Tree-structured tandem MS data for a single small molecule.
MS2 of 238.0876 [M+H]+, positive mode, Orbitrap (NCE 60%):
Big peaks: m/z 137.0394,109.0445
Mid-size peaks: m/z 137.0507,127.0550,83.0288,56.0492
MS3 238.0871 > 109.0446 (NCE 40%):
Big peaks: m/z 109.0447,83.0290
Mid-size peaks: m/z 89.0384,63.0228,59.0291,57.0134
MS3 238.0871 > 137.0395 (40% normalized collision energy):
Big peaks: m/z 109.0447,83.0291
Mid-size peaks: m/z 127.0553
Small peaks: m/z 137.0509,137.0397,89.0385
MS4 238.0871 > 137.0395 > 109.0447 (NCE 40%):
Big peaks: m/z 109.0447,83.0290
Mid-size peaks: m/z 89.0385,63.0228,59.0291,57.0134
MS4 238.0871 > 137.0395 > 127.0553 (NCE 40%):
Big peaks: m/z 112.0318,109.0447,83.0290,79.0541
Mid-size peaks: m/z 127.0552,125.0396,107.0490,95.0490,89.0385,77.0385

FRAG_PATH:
C12H13FNO3+ -(C5H7NO3)-> C7H6F+
C12H13FNO3+ -(C4H7NO2)-> C8H6FO+ -(CO)-> C7H6F+
1. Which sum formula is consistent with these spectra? C12H12FNO3
2. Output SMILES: Cc1cc(F)cc(C(=O)NC2(C(=O)O)CC2)c1
